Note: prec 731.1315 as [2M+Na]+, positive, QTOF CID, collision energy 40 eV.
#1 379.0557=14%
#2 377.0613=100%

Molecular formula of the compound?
C15H18N2O4S2
